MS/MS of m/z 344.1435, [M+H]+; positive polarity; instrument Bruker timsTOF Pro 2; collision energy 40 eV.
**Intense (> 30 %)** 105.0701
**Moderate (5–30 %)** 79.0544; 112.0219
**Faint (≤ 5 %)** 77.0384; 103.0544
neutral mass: 343.1354
precursor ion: C18H22N3O2S+
fragments: 112.0219 C5H6NS+; 105.0701 C8H9+; 103.0544 C8H7+; 79.0544 C6H7+; 77.0384 C6H5+
diagnostic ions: 77.0384 = phenyl
formula: C18H21N3O2S
rdbe: 10
groups: amide, lactam, benzene ring, thiazole
name: N-[(4-methyl-1,3-thiazol-2-yl)methyl]-1-[(4-methylphenyl)methyl]-5-oxopyrrolidine-3-carboxamide
smiles: Cc1ccc(CN2CC(C(=O)NCc3nc(C)cs3)CC2=O)cc1
